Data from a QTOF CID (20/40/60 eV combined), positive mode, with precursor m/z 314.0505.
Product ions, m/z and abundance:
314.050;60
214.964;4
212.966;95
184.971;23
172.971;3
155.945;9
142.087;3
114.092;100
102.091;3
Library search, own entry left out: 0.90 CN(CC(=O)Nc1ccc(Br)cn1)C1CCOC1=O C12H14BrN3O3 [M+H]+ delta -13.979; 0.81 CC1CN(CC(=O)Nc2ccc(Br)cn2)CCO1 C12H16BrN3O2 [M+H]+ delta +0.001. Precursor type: [M+H]+. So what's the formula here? C12H16BrN3O2. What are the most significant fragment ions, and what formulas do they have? 212.966 C7H6BrN2O+, 184.971 C6H6BrN2+, 155.945 C5H3BrN+, 114.092 C6H12NO+. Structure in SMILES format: CC1COCCN1CC(=O)Nc1ccc(Br)cn1. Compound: N-(5-bromopyridin-2-yl)-2-(3-methylmorpholin-4-yl)acetamide.
